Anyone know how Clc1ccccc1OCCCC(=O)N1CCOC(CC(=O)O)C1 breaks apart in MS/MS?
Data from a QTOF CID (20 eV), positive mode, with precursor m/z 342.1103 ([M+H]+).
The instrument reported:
mz, Intensity %, Ion
128.071, 3.6, C6H10NO2+
130.087, 2.8, C6H12NO2+
146.082, 8.8, C6H12NO3+
197.037, 11.6, C10H10ClO2+
214.108, 100.0, C10H16NO4+
342.111, 18.3, C16H21ClNO5+
CCS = 178.3
